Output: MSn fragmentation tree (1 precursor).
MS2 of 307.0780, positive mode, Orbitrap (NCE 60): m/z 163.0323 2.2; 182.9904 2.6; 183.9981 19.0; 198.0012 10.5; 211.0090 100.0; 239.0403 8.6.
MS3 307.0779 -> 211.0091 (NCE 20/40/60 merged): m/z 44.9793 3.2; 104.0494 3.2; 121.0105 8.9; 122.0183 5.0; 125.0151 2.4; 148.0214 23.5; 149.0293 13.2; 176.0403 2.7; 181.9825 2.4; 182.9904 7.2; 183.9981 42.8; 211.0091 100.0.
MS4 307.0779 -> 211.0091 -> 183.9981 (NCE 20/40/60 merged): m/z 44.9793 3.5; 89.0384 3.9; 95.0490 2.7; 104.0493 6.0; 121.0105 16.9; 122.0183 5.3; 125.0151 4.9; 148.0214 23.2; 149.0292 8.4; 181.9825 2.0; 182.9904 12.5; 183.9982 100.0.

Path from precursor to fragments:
C14H16ClN4S+ -(C5H8N2)-> C9H8ClN2S+ -(CHN)-> C8H7ClNS+
Q: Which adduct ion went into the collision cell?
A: [M+H]+
Q: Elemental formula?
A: C14H15ClN4S
Q: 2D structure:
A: Cc1cc(Cl)cc2sc(NCCCn3ccnc3)nc12
